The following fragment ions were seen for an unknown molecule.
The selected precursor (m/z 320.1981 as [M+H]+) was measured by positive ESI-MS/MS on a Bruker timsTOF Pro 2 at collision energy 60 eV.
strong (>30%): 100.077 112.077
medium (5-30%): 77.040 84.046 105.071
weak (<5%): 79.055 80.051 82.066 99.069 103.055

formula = C17H25N3O3
smiles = Cc1ccccc1CN(C)C(=O)CN1CCOC(C)C1C(N)=O
